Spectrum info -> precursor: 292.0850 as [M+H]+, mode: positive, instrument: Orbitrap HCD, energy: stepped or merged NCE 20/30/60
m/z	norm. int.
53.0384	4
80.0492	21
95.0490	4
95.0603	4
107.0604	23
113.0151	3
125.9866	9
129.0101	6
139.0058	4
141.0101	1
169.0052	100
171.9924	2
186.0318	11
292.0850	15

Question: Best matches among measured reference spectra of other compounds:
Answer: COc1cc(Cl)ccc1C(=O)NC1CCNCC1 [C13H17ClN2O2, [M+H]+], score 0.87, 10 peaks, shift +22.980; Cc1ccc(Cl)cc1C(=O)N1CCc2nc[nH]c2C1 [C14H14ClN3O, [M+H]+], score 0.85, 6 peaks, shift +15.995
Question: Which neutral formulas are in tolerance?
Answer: C14H14ClN3O2 (+0.9 ppm), C13H14N3O3P (+1.5 ppm), C10H15FN3O4P (-2.4 ppm), C12H19ClNO3P (-4.8 ppm); 20 CHNOPSFCl formulas within 5 ppm
Question: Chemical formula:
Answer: C14H14ClN3O2
Question: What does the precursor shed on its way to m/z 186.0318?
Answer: C6H6N2
Question: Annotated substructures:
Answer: amide; methoxy; benzene ring; imidazole; aryl chloride
Question: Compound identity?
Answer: 5-(4-CHLORO-2-METHOXYBENZOYL)-4,5,6,7-TETRAHYDRO-1H-IMIDAZO[4,5-C]PYRIDINE
Question: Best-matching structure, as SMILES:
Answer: COc1cc(Cl)ccc1C(=O)N1CCc2nc[nH]c2C1
